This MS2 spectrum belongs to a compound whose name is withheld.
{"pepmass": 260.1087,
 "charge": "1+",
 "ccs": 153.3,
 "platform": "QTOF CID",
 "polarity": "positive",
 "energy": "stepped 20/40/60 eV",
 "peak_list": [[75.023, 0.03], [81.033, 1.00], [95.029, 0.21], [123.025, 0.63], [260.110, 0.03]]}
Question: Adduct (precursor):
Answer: [M+H]+
Question: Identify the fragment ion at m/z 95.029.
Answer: C6H4F+
Question: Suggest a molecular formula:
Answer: C15H14FNO2
Question: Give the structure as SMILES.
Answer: c1cc(F)ccc1C(=O)N(Cc1ccco1)C1CC1
